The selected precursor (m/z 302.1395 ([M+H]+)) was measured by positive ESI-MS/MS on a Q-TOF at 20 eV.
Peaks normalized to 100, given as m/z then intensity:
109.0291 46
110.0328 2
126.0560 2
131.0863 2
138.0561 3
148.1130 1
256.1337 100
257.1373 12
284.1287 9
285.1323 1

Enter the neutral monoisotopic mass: 301.1314
Give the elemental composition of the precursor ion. C17H20NO4+
Exercise: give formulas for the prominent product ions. 284.1287 C17H18NO3+; 256.1337 C16H18NO2+; 138.0561 C7H8NO2+; 109.0291 C6H5O2+
Annotation, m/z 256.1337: C16H18NO2+
Determine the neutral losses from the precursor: H2O (water) to 284.1287; CH2O2 (formic acid (or H2O + CO)) to 256.1337
Deduce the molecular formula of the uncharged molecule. C17H19NO4
Rings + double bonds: 9
Annotated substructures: carboxylic acid; amide; benzene ring; furan
Structure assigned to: 2-{[(5-methylfuran-3-yl)formamido]methyl}-2-phenylbutanoic acid
Top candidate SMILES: CCC(CNC(=O)c1coc(C)c1)(C(=O)O)c1ccccc1
